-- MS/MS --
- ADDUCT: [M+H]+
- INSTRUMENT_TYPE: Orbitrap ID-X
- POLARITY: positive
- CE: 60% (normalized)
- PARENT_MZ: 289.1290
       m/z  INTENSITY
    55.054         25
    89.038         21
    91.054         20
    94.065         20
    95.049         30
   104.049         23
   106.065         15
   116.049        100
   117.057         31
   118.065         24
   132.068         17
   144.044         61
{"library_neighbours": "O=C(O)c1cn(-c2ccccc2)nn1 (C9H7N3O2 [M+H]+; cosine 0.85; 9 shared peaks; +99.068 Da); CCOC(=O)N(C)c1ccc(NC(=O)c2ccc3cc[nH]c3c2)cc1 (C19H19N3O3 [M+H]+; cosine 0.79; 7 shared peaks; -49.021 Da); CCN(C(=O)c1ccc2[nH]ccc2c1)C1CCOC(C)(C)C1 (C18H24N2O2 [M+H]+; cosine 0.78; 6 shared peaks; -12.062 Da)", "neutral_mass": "288.1222", "formula": "C14H16N4O3", "smiles": "CC(C)C(NC(=O)c1cn(-c2ccccc2)nn1)C(=O)O"}
